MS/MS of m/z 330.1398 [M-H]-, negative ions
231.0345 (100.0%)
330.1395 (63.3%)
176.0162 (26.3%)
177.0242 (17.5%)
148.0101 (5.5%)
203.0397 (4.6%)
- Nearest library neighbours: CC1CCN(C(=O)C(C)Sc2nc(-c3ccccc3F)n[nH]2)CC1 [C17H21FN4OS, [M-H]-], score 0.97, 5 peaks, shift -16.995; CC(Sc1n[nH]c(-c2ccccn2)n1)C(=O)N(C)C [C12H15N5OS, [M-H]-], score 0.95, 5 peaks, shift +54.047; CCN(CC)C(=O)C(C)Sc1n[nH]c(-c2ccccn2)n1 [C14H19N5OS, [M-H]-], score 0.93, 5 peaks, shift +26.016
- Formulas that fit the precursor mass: C16H21N5OS (+1.2 ppm), C14H28Cl2FNO2 (-3.1 ppm), C18H22ClN3O (+5.8 ppm), C12H21N5O6 (-6.4 ppm), C16H18FN5O2 (+7.9 ppm); 43 CHNOPSFCl formulas within 10 ppm
- Elemental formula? C16H21N5OS
- Formula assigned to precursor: C16H20N5OS-
- Peak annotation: 231.0345 C10H7N4OS-, 203.0397 C9H7N4S-, 177.0242 C7H5N4S-
- Rings/DBs: 9
- Report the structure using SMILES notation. CC1CCN(C(=O)C(C)Sc2n[nH]c(-c3ccccn3)n2)CC1
- Compound: 1-(4-methylpiperidin-1-yl)-2-{[5-(pyridin-2-yl)-1H-1,2,4-triazol-3-yl]sulfanyl}propan-1-one
- Instrument: Bruker timsTOF Pro 2
- Collision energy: 20 eV
- Collision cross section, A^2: 183.6
